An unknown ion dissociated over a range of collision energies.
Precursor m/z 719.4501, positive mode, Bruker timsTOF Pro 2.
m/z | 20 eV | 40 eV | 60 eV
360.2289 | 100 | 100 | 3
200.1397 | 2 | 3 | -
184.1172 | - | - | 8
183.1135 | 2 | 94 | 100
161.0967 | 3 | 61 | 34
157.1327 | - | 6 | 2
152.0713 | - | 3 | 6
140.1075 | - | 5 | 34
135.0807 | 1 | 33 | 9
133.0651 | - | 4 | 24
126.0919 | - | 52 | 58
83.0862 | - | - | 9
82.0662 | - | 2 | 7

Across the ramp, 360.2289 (C20H30N3O3+) is the base peak at the low end and 183.1135 (C9H15N2O2+) at the high end.
Q: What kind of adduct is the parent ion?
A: [2M+H]+
Q: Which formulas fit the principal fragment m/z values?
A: 360.2289 C20H30N3O3+, 183.1135 C9H15N2O2+, 161.0967 C11H13O+, 140.1075 C8H14NO+, 135.0807 C9H11O+, 133.0651 C9H9O+, 126.0919 C7H12NO+
Q: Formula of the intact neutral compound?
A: C20H29N3O3
Q: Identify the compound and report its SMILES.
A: CCOc1ccc(C2CC2NC(=O)N2CCC(CC(=O)NC)CC2)cc1
